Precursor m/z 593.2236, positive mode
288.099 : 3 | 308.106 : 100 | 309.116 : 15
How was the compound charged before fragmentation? [2M+Na]+. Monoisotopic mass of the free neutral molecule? 285.1176. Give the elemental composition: C14H17F2NO3. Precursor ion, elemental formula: C28H34F4N2NaO6+. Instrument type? Bruker timsTOF Pro 2. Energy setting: 40 eV. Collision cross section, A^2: 231.5.
